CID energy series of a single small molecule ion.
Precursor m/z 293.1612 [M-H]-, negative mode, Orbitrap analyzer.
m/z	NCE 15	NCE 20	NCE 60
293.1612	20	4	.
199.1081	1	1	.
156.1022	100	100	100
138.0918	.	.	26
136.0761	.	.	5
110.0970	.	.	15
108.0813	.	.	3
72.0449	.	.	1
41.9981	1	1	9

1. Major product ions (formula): 138.0918 C8H12NO-; 110.0970 C7H12N-
2. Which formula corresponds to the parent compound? C14H22N4O3
3. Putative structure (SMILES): Cc1[nH]ncc1CNC(=O)N1CCCCC1CCC(=O)O
